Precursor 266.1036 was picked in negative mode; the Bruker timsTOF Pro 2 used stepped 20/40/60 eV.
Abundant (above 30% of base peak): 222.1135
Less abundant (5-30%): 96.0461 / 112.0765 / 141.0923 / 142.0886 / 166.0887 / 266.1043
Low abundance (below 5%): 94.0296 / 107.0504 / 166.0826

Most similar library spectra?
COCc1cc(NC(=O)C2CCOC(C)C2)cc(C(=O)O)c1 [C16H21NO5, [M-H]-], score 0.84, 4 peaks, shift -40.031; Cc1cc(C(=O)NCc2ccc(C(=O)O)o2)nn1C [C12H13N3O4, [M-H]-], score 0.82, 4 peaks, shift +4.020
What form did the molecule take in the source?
[M-H]-
Elemental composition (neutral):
C13H17NO5
Determine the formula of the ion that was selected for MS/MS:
C13H16NO5-
Assigned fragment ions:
222.1135 C12H16NO3-; 166.0887 C9H12NO2-; 142.0886 C7H12NO2-; 141.0923 C8H13O2-; 112.0765 C6H10NO-; 96.0461 C5H6NO-
What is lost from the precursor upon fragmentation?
CO2 (carbon dioxide) to 222.1135
Best-matching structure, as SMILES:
CC1(C(=O)NCc2ccc(C(=O)O)o2)CCCOC1
Compound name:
5-{[(3-methyloxan-3-yl)formamido]methyl}furan-2-carboxylic acid
